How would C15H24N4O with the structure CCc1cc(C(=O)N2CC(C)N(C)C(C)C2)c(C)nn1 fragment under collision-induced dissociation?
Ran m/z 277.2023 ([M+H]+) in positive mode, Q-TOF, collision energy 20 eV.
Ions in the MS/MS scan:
277.203 100; 220.145 41; 246.161 39; 151.087 6; 206.130 5; 149.072 4; 123.092 3; 127.123 3
Collision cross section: 174.7
